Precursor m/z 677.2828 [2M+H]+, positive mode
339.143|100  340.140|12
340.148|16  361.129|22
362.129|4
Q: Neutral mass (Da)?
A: 338.1379
Q: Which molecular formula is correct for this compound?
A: C18H18N4O3
Q: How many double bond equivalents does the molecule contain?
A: 12
Q: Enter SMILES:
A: CC(NC(=O)CCc1ccc2c(c1)OCO2)c1nnc2ccccn12
Q: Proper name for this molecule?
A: 3-(1,3-dioxaindan-5-yl)-N-(1-{[1,2,4]triazolo[4,3-a]pyridin-3-yl}ethyl)propanamide
Q: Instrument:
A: Bruker timsTOF Pro 2
Q: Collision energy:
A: stepped 20/40/60 eV
Q: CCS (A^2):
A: 253.9
